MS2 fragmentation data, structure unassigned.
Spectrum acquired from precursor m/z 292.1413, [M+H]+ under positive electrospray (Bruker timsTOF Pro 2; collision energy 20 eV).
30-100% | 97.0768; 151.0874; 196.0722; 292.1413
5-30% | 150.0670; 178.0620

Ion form [M+H]+; neutral M computed as 292.1413 - 1.0073 = 291.1340.
Only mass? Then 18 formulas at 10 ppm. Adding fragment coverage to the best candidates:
C13H17N5O3 +3.0 ppm, 100%
C11H19F2N5S +3.8 ppm, 90%
C9H21F3N3O2P +5.8 ppm, 82%
C8H18ClN9O +6.0 ppm, 90%
C13H20ClF2N3 +9.1 ppm, 87%
With C13H17N5O3, the peak at m/z 150.0670 becomes C7H8N3O+; with C11H19F2N5S it stays unassigned.
The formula C13H17N5O3 best accounts for the observed fragments, at +3.0 ppm and RDBE 8.
Breaking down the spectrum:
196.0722 C8H10N3O3+, loss of C5H8N2
178.0620 C8H8N3O2+, loss of C5H10N2O
151.0874 C8H11N2O+, loss of C5H7N3O2
150.0670 C7H8N3O+, loss of C6H10N2O2
97.0768 C5H9N2+, loss of C8H9N3O3
Parts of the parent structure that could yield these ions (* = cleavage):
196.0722 *CCC(=O)Nc1cnn(CC(=O)O)c1
178.0620 *CCC(=O)Nc1cnn(CC(*)=O)c1
151.0874 *C(=O)CCn1nc(C)cc1C
97.0768 *n1nc(C)cc1C
Final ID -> Cc1cc(C)n(CCC(=O)Nc2cnn(CC(=O)O)c2)n1 | C13H17N5O3
